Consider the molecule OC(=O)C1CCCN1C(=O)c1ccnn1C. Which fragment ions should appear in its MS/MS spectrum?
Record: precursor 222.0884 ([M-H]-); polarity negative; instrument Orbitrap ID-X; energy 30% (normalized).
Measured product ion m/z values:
- S (>30%): 81.045 [C4H5N2-],96.045 [C5H6NO-]
- M (5-30%): 54.034 [C3H4N-],67.030 [C3H3N2-],150.067 [C7H8N3O-],178.099 [C9H12N3O-],222.089 [C10H12N3O3-]
- W (<5%): 125.035
